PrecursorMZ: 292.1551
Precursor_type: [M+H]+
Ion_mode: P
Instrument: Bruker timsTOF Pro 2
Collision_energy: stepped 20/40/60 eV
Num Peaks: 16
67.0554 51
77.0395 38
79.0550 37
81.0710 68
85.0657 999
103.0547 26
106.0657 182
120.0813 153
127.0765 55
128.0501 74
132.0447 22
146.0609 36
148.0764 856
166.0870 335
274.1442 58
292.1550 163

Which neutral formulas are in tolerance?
C13H22FNO5 (-1.3 ppm), C16H21NO4 (+2.6 ppm), C14H26FNS2 (-4.3 ppm), C6H20ClF2N9 (-6.9 ppm), C11H21F4NO3 (+7.1 ppm); 18 CHNOPSFCl formulas within 10 ppm
Identify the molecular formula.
C16H21NO4
Tentative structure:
O=C(O)CCc1cccc(NC(=O)CC2CCCCO2)c1
